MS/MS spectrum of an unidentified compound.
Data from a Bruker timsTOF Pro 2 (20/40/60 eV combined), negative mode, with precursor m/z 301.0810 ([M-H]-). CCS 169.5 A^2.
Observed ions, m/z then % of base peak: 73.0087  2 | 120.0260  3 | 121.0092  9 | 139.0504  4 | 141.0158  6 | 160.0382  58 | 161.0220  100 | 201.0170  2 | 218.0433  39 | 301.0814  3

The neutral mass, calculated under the [M-H]- assumption, is 301.0810 + 1.0073 = 302.0883 Da.
Formula: C13H13F3N2O3, +1.5 ppm, RDBE 7 (one of 52 candidates at 10 ppm).
Observed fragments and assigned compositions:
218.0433 C9H7F3NO2-, loss of C4H5NO
161.0220 C7H4F3O-, loss of C6H8N2O2
141.0158 C7H3F2O-, loss of C6H9FN2O2
139.0504 C6H7N2O2-, loss of C7H5F3O
121.0092 C7H2FO-, loss of C6H10F2N2O2
Compound: 3-cyclopropyl-1-{2-[3-(trifluoromethyl)phenoxy]acetyl}urea. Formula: C13H13F3N2O3. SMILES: O=C(COc1cccc(C(F)(F)F)c1)NC(=O)NC1CC1.
